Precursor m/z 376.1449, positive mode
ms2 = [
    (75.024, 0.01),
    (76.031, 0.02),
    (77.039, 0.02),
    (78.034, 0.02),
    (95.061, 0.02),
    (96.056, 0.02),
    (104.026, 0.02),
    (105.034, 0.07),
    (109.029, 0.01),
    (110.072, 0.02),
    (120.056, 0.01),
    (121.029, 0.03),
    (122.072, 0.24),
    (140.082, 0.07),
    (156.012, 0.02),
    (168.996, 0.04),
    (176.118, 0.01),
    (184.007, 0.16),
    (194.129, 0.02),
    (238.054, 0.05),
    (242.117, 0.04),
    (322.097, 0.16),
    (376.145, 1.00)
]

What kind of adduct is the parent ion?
[M+H]+
Which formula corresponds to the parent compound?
C17H21N5O3S
Ion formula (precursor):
C17H22N5O3S+
Any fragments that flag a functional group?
105.034 = benzoyl
Chemical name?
3-[(cyclopropylmethyl)sulfamoyl]-N-{5H,6H,7H,8H-[1,2,4]triazolo[1,5-a]pyridin-6-yl}benzamide
Give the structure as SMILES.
O=C(NC1CCc2ncnn2C1)c1cccc(S(=O)(=O)NCC2CC2)c1
Instrument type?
Bruker timsTOF Pro 2
Collision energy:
20/40/60 eV combined
CCS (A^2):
196.3
